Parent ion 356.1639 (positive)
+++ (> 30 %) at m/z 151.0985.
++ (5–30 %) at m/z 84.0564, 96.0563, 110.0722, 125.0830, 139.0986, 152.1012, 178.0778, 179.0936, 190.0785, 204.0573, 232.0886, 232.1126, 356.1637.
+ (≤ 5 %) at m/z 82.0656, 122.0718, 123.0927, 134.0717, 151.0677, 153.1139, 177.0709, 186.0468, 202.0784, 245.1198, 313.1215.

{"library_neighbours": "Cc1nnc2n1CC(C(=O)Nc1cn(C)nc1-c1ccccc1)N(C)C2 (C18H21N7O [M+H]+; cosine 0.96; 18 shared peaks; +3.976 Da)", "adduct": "[M+H]+", "formula": "C17H18FN7O", "groups": "amide, tertiary amine, benzene ring, pyrazole, aryl fluoride", "smiles": "Cc1nnc2n1CC(C(=O)Nc1c[nH]nc1-c1ccccc1F)N(C)C2", "instrument": "Bruker timsTOF Pro 2", "collision_energy": "40 eV", "ccs": "183.2"}
